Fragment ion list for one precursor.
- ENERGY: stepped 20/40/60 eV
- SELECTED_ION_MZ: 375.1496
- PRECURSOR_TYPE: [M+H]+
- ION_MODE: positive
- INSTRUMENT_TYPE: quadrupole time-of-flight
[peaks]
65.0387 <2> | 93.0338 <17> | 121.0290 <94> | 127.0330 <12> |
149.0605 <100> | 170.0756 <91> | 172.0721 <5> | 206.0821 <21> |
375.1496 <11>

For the [M+H]+ case the neutral comes to 375.1496 - 1.0073 = 374.1423 Da.
Elemental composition C18H22N4O3S (+2.8 ppm, RDBE 10), picked from 102 formulas within 10 ppm.
Main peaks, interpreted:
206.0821 C11H12NO3+, loss of C7H11N3S
170.0756 C7H12N3S+, loss of C11H11NO3
149.0605 C9H9O2+, loss of C9H14N4OS
121.0290 C7H5O2+, loss of C11H18N4OS
93.0338 C6H5O+, loss of C12H18N4O2S
Record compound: 4-ethoxy-N-{2-oxo-2-[4-(1,3-thiazol-2-yl)piperazin-1-yl]ethyl}benzamide [C18H22N4O3S] CCOc1ccc(C(=O)NCC(=O)N2CCN(c3nccs3)CC2)cc1
